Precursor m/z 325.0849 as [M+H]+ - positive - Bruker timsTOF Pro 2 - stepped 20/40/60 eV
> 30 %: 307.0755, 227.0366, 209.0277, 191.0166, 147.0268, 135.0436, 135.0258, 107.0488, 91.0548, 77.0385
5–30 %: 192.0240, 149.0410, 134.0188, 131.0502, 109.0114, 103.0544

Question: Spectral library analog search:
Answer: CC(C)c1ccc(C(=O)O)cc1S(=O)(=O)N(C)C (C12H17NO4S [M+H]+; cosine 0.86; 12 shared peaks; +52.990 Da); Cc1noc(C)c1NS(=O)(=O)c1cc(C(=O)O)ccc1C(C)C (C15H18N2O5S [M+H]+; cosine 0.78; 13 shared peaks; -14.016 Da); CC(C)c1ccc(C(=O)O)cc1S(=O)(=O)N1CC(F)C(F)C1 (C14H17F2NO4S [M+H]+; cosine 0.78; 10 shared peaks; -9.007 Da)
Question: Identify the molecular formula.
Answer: C14H16N2O5S
Question: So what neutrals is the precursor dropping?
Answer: H2O (water) to 307.0755
Question: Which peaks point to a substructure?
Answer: 91.0548 = benzyl/tropylium; 77.0385 = phenyl
Question: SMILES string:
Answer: Cc1oncc1NS(=O)(=O)c1cc(C(=O)O)ccc1C(C)C
